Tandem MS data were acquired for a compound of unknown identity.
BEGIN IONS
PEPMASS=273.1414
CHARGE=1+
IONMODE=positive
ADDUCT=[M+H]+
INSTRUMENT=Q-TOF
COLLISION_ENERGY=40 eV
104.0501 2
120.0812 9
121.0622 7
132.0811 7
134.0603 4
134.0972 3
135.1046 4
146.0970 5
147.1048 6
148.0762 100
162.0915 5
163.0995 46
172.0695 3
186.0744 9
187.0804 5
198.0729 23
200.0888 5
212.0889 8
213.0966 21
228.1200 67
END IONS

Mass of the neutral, [M+H]+ basis: 273.1414 - 1.0073 = 272.1341 Da
Candidates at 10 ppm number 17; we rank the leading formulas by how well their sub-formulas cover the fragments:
C13H18F2N2O2 +1.8 ppm, 95%
C6H15F3N8O +7.5 ppm, 74%
C8H21FN4O3S +8.4 ppm, 66%
C16H17FN2O +6.0 ppm, 56%
Most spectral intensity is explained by C13H18F2N2O2; it sits at +1.8 ppm with RDBE 5.
Product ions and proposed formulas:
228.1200 C12H16F2NO+, loss of formamide (or NH3 + CO) (CH3NO)
213.0966 C11H13F2NO+, loss of C2H6NO
198.0729 C10H10F2NO+, loss of C3H9NO
163.0995 C10H13NO+, loss of C3H6F2NO
148.0762 C9H10NO+, loss of C4H9F2NO
Structural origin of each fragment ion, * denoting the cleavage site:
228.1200 *C(CC)Nc1ccc(C)c(OCC(F)F)c1
198.0729 *C(*)Nc1ccc(C)c(OCC(F)F)c1
163.0995 *Oc1cc(NC(*)CC)ccc1C
Note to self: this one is CCC(Nc1ccc(C)c(OCC(F)F)c1)C(N)=O, C13H18F2N2O2.
